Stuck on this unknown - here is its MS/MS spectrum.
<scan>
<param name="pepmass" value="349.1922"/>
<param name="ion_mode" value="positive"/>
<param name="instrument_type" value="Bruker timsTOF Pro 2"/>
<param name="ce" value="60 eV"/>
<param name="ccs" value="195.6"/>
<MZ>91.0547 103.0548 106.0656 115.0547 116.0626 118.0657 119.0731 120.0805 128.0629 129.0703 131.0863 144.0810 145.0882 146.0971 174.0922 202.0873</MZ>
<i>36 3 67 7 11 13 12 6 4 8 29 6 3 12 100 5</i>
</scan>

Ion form [M+H]+; neutral M computed as 349.1922 - 1.0073 = 348.1849.
Within 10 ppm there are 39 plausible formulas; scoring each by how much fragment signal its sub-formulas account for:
C19H25FN2O3 0.0 ppm, 99%
C22H24N2O2 +3.3 ppm, 99%
C17H25ClN6 +5.7 ppm, 99%
C19H28N2O2S -6.4 ppm, 99%
Peak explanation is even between C22H24N2O2 and C17H25ClN6. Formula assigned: C22H24N2O2 (+3.3 ppm, RDBE 12).
Product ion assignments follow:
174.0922 C11H12NO+, loss of C11H13NO
131.0863 C10H11+, loss of C12H14N2O2
118.0657 C8H8N+, loss of C14H17NO2
106.0656 C7H8N+, loss of C15H17NO2
91.0547 C7H7+, loss of C15H18N2O2; benzyl/tropylium
Pieces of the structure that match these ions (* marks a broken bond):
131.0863 *CCC(C*)c1ccccc1
Candidate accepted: O=C(Cc1ccc(N2CCCC2=O)cc1)N1CCC(c2ccccc2)C1, C22H24N2O2.
